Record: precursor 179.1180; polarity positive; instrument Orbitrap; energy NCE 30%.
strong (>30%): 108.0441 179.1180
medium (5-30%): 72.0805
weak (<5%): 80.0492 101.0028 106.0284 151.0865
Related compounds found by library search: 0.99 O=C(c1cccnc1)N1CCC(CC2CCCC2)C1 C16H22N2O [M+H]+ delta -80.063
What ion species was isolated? [M+H]+
Q: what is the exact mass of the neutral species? 178.1106
Write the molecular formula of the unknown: C10H14N2O
Superclass/class: Organoheterocyclic compounds > Pyridines and derivatives > Pyridinecarboxylic acids and derivatives
Key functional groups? amide; pyridine
Structure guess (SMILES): CCN(CC)C(=O)c1cccnc1
Compound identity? Nikethamide
